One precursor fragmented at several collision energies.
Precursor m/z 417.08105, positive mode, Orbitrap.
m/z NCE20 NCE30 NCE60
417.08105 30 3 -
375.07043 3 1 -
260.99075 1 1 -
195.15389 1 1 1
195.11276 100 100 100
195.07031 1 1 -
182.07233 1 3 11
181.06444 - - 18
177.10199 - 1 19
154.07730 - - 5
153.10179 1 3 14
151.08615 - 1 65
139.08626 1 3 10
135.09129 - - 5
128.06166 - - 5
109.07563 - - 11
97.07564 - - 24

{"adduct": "[M+H]+", "fragments": "195.11276 C10H15N2O2+; 182.07233 C13H10O+; 181.06444 C13H9O+; 177.10199 C10H13N2O+; 153.10179 C8H13N2O+; 151.08615 C8H11N2O+; 139.08626 C7H11N2O+; 109.07563 C6H9N2+", "formula": "C20H21BrN2O3", "smiles": "CC(=O)c1c(C)nn(CC(O)COc2ccc3cc(Br)ccc3c2)c1C"}
